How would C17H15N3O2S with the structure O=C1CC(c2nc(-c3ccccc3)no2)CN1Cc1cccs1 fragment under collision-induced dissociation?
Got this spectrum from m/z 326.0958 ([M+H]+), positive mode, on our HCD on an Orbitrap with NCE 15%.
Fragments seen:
strong (>30%): 97.0104 [C5H5S+] 242.0924 [C13H12N3O2+]
medium (5-30%): 213.0659 [C12H9N2O2+]
weak (<5%): 79.0209 96.0441 [C5H6NO+] 124.0392 199.0862 [C12H11N2O+]
